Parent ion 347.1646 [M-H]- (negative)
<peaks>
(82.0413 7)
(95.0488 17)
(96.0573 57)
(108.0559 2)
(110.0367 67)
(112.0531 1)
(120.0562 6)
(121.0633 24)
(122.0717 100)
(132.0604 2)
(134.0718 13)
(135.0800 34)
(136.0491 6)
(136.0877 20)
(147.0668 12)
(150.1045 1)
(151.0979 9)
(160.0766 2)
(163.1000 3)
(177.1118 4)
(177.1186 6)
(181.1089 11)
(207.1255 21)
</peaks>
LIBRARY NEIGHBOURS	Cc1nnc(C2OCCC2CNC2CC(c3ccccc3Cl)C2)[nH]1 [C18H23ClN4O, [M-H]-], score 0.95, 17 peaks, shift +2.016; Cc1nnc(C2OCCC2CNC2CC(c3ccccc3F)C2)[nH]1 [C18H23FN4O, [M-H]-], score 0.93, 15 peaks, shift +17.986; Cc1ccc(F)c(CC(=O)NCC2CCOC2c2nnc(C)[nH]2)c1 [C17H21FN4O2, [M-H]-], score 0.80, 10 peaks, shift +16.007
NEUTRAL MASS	348.1717
CANDIDATE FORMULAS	C18H25ClN4O (+0.5 ppm), C20H25FO4 (-5.2 ppm), C19H28N2S2 (+7.1 ppm), C18H30ClFOS (+8.3 ppm); 53 CHNOPSFCl formulas within 10 ppm
FORMULA	C18H25ClN4O
FRAGMENTS	207.1255 C10H15N4O-; 136.0877 C7H10N3-; 122.0717 C6H8N3-; 110.0367 C4H4N3O-; 96.0573 C4H6N3-
SMILES	Cc1nnc(C2OCCC2CNC(C)c2cc(C)c(C)cc2Cl)[nH]1
INSTRUMENT	Bruker timsTOF Pro 2
COLLISION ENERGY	60 eV
CCS	184.7
